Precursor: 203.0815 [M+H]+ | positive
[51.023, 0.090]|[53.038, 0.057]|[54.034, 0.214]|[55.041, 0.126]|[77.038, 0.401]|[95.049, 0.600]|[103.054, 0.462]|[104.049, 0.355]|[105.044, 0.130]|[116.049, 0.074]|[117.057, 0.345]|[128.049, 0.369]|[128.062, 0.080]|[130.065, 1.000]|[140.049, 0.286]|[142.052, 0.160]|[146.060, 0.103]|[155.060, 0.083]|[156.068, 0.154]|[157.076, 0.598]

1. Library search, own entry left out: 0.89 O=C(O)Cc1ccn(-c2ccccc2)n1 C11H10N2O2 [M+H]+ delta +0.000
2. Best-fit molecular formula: C11H10N2O2
3. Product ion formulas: 157.076 C10H9N2+, 128.049 C9H6N+, 77.038 C6H5+
4. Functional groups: carboxylic acid; benzene ring; pyrazole
5. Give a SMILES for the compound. O=C(O)Cc1cnn(-c2ccccc2)c1
6. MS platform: Orbitrap ID-X
7. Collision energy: NCE 60
